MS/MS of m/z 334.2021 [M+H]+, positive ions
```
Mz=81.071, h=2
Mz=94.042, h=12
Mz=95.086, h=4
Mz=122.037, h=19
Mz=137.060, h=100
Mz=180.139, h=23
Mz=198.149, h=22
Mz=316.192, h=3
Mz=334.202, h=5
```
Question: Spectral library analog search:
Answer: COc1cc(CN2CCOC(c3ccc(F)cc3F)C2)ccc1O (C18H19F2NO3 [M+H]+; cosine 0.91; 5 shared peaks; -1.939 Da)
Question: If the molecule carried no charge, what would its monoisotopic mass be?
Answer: 333.1940
Question: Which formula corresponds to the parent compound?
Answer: C19H27NO4
Question: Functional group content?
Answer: amide; phenol; alcohol; methoxy; benzene ring
Question: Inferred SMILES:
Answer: COc1cc(CN(C(=O)CC2CCCCC2O)C2CC2)ccc1O
Question: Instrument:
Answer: Bruker timsTOF Pro 2
Question: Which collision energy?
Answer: stepped 20/40/60 eV
Question: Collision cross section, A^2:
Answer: 184.1
